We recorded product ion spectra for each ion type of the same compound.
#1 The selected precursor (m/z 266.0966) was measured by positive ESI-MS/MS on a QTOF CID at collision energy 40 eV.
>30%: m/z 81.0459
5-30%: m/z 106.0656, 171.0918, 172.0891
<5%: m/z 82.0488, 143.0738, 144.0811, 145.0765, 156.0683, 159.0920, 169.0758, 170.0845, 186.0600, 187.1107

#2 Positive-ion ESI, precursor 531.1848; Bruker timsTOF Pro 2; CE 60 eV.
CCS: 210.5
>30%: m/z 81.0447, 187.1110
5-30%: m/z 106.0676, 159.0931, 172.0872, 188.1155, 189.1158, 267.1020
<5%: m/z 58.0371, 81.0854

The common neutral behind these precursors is 265.0893 from 266.0966 as [M+H]+; 265.0888 from 531.1848 as [2M+H]+.
FORMULA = C12H15N3O2S
FRAGMENTS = from the [M+H]+ precursor, 171.0918 C11H11N2+, 170.0845 C11H10N2+, 156.0683 C10H8N2+, 106.0656 C7H8N+, 81.0459 C4H5N2+
SMILES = c1cc(NCc2cc[nH]n2)cc(S(C)(=O)=O)c1C
